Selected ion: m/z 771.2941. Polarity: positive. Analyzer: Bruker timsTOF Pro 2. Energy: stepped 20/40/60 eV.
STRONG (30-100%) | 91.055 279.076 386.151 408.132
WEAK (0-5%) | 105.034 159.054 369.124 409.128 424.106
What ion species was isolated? [2M+H]+. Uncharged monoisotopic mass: 385.1426. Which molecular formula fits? C23H19N3O3. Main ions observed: 386.151 C23H20N3O3+, 279.076 C16H11N2O3+, 91.055 C7H7+. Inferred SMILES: O=C(NCc1ccccc1)c1cccc(OCc2nnc(-c3ccccc3)o2)c1.
